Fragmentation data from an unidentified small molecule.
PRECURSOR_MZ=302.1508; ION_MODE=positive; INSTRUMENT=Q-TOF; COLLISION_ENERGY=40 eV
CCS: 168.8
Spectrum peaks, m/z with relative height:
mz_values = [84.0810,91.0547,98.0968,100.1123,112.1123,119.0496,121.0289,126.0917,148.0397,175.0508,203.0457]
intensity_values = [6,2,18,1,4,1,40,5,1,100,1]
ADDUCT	[M+H]+
FORMULA	C16H19N3O3
SMILES	O=C(COc1ccccc1-c1nnco1)N1CCCCCC1
